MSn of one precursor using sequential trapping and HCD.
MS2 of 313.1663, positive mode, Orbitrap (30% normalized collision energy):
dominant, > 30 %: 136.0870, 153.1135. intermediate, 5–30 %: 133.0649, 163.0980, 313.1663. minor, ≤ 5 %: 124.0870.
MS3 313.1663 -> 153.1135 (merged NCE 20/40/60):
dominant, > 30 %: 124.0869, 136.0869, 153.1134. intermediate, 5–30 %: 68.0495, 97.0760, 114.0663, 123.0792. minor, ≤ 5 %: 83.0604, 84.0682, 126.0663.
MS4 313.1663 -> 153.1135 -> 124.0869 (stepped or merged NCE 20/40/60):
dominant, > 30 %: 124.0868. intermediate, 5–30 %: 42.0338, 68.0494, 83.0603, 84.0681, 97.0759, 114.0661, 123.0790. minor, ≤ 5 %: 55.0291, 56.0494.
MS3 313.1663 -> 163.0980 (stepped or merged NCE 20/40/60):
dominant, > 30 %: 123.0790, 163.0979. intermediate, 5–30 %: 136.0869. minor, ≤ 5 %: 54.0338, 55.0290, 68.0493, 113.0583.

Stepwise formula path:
C17H21N4O2+ -(C10H8O2)-> C7H13N4+ -(CH3N)-> C6H10N3+
C17H21N4O2+ -(C9H10O2)-> C8H11N4+
- How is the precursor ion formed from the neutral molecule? [M+H]+
- What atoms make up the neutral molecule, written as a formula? C17H20N4O2
- In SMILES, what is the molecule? O=C(NCCc1nnc2n1CCC2)C1CCOc2ccccc21
